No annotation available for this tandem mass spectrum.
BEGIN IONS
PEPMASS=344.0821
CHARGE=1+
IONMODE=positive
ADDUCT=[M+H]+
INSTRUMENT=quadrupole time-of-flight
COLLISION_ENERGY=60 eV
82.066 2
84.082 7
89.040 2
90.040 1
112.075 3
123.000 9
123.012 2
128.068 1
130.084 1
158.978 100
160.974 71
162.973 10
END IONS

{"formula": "C16H19Cl2NO3", "smiles": "c1cc(Cl)cc(Cl)c1CC(C)C(=O)N1CCC(C(=O)O)CC1"}
